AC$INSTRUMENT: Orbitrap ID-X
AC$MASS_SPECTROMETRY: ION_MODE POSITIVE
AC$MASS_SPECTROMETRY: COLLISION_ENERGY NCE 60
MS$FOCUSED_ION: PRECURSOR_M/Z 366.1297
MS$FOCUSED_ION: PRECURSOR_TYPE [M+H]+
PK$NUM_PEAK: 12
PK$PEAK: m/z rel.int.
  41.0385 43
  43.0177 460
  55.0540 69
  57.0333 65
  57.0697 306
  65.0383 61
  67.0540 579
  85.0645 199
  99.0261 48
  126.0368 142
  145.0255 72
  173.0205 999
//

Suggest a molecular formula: C19H18F3NO3. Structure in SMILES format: O=C(Nc1ccc(OCC2CCCO2)cc1)c1cccc(C(F)(F)F)c1. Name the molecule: N-[4-(tetrahydro-2-furanylmethoxy)phenyl]-3-(trifluoromethyl)benzamide.
